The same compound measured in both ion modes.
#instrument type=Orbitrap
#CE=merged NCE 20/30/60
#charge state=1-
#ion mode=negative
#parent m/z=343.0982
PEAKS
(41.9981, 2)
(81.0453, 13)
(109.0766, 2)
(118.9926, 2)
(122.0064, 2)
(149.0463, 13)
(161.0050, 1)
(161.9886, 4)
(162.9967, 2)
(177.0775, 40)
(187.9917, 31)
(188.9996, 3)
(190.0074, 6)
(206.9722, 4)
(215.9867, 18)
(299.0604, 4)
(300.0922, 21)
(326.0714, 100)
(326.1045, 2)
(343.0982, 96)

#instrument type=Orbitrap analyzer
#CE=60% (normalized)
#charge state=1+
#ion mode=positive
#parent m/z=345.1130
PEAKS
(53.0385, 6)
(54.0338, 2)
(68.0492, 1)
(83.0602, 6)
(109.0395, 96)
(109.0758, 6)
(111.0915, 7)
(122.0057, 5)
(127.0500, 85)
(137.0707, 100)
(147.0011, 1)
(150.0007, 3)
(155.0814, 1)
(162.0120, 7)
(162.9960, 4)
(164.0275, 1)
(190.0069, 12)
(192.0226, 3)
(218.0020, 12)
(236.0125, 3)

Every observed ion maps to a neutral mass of 344.1055 from 343.0982 as [M-H]-; 344.1057 from 345.1130 as [M+H]+.
Formula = C15H16N6O2S
Fragments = from the [M+H]+ precursor, 218.0020 C9H4N3O2S+, 190.0069 C8H4N3OS+, 162.0120 C7H4N3S+, 137.0707 C7H9N2O+, 109.0395 C5H5N2O+
Smiles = CCn1nc(C)cc1C(=O)Nc1nc(-c2c[nH]c(C(N)=O)c2)cs1
